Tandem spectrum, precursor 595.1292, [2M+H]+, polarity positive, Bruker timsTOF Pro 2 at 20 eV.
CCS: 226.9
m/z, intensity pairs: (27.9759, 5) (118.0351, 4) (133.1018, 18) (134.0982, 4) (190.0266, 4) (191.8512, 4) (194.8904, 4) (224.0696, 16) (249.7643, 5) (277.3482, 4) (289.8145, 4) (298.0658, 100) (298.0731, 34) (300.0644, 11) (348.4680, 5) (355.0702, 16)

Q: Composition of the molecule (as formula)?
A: C12H15N3O2S2
Q: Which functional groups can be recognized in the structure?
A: sulfonamide, benzene ring
Q: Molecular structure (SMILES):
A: c1cc(S(=O)(=O)Nc2nncs2)ccc1C(C)(C)C
